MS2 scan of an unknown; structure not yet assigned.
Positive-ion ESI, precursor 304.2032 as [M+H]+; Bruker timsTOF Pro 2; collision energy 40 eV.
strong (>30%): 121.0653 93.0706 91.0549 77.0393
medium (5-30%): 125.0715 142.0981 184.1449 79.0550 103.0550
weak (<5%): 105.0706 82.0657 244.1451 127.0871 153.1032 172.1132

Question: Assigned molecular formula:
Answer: C17H25N3O2
Question: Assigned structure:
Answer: CC(C)N1C(=O)NC2CN(Cc3ccc(CO)cc3)CCC21
